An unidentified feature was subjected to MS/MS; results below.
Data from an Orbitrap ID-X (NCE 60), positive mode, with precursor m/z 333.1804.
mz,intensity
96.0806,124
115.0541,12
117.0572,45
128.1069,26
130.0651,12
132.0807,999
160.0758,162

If [M+H]+ is correct, the neutral compound is 333.1804 - 1.0073 = 332.1731 Da.
How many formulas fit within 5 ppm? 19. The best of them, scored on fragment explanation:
C18H24N2O4 -1.5 ppm, 100%
C12H25N6O3P +1.7 ppm, 86%
C19H25FN2S +2.6 ppm, 86%
Best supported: C18H24N2O4, mass error -1.5 ppm, RDBE 8.
Interpretation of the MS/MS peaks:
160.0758 C10H10NO+, loss of C8H15NO3
132.0807 C9H10N+, loss of C9H15NO4
117.0572 C8H7N+, loss of C10H18NO4
96.0806 C6H10N+, loss of C12H15NO4
Annotation: COCC1(O)CCN(C(=O)CN2C(=O)CCc3ccccc32)CC1, C18H24N2O4
